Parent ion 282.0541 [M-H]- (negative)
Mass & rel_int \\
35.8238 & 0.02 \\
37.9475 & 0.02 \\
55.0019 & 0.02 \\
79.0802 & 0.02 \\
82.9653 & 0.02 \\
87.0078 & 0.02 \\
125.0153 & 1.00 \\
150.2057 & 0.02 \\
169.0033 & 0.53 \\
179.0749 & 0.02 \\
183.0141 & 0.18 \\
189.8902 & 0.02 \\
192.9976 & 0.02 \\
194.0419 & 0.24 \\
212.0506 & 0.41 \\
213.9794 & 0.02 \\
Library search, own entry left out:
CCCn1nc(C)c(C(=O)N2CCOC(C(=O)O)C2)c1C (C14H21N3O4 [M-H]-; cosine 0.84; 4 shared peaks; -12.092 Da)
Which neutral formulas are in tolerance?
C13H14ClNO4 (+0.9 ppm), C15H5N7 (+2.6 ppm), C11H10FN3O5 (+3.3 ppm), C12H9N7S (-9.3 ppm); 35 CHNOPSFCl formulas within 10 ppm
Which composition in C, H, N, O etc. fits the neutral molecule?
C13H14ClNO4
Precursor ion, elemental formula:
C13H13ClNO4-
Peak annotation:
125.0153 C7H6Cl-
What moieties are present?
carboxylic acid; amide; benzene ring; morpholine; aryl chloride
Proposed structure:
c1c(C(=O)N2CCOC(C(=O)O)C2)ccc(Cl)c1C
Which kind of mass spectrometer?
Bruker timsTOF Pro 2
Collision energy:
40 eV
CCS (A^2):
163.0
